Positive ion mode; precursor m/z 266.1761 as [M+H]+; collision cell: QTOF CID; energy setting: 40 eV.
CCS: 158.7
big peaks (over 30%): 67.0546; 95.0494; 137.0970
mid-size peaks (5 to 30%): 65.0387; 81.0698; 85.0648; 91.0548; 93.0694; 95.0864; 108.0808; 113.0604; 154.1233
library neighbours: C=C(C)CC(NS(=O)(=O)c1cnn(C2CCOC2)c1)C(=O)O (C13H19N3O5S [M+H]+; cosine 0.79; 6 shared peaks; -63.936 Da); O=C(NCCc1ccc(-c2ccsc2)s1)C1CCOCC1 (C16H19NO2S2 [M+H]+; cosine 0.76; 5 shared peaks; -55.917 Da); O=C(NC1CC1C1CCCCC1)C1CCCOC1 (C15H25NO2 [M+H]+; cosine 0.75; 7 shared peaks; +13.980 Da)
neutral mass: 265.1678
candidate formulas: C15H23NO3 (+3.9 ppm), C13H20FN5 (-5.5 ppm), C10H24ClN5O (+7.1 ppm), C9H24N5O2P (+7.8 ppm); 10 CHNOPSFCl formulas within 10 ppm
formula: C15H23NO3
smiles: O=C(C1CCCOC1)N1CC2(CCCO2)C1C1CC1
